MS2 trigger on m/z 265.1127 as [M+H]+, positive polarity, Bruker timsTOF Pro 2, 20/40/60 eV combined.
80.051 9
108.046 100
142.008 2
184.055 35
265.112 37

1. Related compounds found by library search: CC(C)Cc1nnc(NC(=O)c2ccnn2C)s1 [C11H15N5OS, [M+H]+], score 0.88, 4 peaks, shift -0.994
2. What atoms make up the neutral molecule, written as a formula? C12H16N4OS
3. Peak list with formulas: 184.055 C7H10N3OS+, 108.046 C6H6NO+, 80.051 C5H6N+
4. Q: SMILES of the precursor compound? CC(C)Cc1nnc(NC(=O)c2cccn2C)s1
